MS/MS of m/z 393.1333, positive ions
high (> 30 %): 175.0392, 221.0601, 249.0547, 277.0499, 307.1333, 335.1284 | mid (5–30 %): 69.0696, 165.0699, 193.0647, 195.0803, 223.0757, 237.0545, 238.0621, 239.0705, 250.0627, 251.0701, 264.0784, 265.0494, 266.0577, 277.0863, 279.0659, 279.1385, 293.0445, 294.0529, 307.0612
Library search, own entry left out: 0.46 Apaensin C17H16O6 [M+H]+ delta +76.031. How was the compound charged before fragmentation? [M+H-H2O]+. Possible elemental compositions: C23H22O7 (+0.1 ppm), C14H28ClFO10 (+2.6 ppm), C17H31O5PS2 (+3.7 ppm); 97 CHNOPSFCl formulas within 5 ppm. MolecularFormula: C23H22O7. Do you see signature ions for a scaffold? 69.0696 = prenyl cation. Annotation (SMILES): COc1ccc2c(c1CC=C(C)C)OC1COc3cc4c(cc3C1(O)C2=O)OCO4. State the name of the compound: Usararotenoid C. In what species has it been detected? Millettia usaramensis. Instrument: Orbitrap ID-X. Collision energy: 60% (normalized).
